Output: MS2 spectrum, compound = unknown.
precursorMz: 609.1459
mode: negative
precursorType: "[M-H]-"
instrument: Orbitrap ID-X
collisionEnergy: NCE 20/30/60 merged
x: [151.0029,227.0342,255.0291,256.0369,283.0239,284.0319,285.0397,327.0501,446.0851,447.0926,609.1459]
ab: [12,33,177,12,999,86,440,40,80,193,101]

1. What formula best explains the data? C27H30O16
2. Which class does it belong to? Phenylpropanoids and polyketides > Flavonoids
3. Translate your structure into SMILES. c1cc(-c2oc3cc(OC4OC(CO)C(O)C(O)C4O)cc(O)c3c(=O)c2OC2OC(CO)C(O)C(O)C2O)ccc1O
4. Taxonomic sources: Vicia faba, Trigonella foenum-graecum, among others
